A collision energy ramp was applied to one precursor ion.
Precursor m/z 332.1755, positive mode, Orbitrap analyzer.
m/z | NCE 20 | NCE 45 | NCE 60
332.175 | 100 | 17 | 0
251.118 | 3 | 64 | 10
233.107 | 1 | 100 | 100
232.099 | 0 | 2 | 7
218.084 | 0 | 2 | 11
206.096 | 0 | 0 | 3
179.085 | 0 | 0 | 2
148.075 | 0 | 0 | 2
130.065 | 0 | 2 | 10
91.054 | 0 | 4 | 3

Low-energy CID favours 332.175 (C21H22N3O+), whereas high-energy CID favours 233.107 (C16H13N2+).
Q: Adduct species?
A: [M+H]+
Q: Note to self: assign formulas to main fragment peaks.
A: 233.107 C16H13N2+, 218.084 C15H10N2+
Q: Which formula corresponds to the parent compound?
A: C21H21N3O
Q: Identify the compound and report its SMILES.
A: Cc1ccc2nc(C(=O)N3CCCC3)cc(Nc3ccccc3)c2c1
